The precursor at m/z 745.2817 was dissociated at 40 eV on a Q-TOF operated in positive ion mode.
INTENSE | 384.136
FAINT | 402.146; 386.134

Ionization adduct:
[2M+Na]+
So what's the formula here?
C18H23N3O3S
